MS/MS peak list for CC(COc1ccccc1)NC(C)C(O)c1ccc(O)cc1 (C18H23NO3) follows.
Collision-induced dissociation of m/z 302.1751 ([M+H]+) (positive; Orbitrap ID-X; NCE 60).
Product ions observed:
56.0493 / 5 C3H6N+, 58.0650 / 13 C3H8N+, 77.0384 / 6 C6H5+, 79.0540 / 32 C6H7+, 91.0541 / 6 C7H7+, 95.0490 / 45 C6H7O+, 103.0542 / 7 C8H7+, 105.0698 / 62 C8H9+, 107.0491 / 100 C7H7O+, 108.0569 / 6 C7H8O+, 133.0649 / 22 C9H9O+, 150.0916 / 6 C9H12NO+
